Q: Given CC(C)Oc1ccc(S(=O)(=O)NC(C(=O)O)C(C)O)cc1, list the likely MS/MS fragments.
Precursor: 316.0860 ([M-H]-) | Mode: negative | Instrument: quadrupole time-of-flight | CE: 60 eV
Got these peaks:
92.0272 100
108.0223 33
135.0816 5
155.9884 5
63.9621 5
107.0381 3
Ion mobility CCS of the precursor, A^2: 172.6
